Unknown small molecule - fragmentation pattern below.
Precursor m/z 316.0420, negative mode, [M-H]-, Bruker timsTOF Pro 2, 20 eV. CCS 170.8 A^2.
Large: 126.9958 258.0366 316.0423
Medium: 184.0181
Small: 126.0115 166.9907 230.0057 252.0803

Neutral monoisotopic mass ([M-H]-): 316.0420 + 1.0073 = 317.0493 Da
Mass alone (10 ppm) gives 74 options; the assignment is C13H16ClNO4S, error +1.3 ppm, RDBE 6.
With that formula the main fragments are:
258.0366 C11H13ClNO2S-, loss of C2H2O2
184.0181 C8H7ClNO2-, loss of C5H8O2S
166.9907 C8H4ClO2-, loss of C5H11NO2S
126.9958 C6H4ClO-, loss of C7H11NO3S
Output: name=2-(4-chlorophenoxy)-N-(1,1-dioxo-1lambda6-thian-4-yl)acetamide; formula=C13H16ClNO4S; smiles=O=C(COc1ccc(Cl)cc1)NC1CCS(=O)(=O)CC1
